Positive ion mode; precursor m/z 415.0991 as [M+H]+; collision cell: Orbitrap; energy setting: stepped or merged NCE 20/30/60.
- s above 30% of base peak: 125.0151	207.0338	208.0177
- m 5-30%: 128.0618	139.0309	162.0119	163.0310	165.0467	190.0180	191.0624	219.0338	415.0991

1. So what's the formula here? C20H19ClN4O2S
2. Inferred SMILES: O=C(NCC1(c2cccc(Cl)c2)CCOCC1)c1csc(-c2cnccn2)n1
